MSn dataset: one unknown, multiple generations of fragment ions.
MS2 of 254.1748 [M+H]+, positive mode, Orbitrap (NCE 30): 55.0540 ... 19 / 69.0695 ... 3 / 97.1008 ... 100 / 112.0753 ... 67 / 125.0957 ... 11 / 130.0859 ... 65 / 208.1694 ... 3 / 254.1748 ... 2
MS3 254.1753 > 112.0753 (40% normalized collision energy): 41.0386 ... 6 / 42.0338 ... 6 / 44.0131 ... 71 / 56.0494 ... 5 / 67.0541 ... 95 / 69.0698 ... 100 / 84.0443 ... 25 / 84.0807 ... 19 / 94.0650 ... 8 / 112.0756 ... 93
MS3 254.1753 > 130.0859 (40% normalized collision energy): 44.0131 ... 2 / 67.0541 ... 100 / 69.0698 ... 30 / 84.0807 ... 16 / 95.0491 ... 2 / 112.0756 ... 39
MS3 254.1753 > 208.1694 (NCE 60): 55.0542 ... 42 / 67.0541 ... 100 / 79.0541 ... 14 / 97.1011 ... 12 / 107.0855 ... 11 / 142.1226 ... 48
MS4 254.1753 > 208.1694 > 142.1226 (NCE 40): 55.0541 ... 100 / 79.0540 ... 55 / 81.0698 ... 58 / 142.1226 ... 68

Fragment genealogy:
C14H24NO3+ -(C8H14O2)-> C6H10NO+
C14H24NO3+ -(C8H12O)-> C6H12NO2+
C14H24NO3+ -(CH2O2)-> C13H22NO+ -(C5H6)-> C8H16NO+
1. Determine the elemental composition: C14H23NO3
2. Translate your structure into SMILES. O=C(O)C1CCC(NC(=O)C2CCCCCC2)C1
